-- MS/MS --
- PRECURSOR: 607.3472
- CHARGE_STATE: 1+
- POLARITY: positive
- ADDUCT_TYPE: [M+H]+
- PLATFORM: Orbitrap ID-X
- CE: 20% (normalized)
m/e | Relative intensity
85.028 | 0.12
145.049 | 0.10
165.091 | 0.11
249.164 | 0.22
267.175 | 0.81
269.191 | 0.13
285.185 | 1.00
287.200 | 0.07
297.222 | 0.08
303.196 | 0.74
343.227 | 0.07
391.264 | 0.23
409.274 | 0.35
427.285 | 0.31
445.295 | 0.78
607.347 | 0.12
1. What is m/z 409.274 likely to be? C27H37O3+
2. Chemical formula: C33H50O10
3. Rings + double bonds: 9
4. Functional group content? alcohol; glycoside; steroid-type tetracycle
5. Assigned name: (1beta,3beta,9xi,11alpha,14xi)-1,3,11-Trihydroxyfurosta-5,20(22),25-trien-27-yl beta-D-glucopyranoside
6. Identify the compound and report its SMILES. O(CC(=C)CCC1=C(C)C2C(CC3C4CC=C5CC(O)CC(O)C5(C)C4C(O)CC32C)O1)C1OC(CO)C(O)C(O)C1O
7. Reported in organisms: Helleborus orientalis
